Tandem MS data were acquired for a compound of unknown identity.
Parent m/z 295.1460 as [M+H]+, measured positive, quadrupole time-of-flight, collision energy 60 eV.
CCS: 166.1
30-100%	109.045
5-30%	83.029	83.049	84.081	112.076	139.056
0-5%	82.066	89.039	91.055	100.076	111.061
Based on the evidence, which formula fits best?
C15H19FN2O3
Structure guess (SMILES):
C1(C(N)=O)CN(C(=O)Cc2cc(F)ccc2OC)CC1C
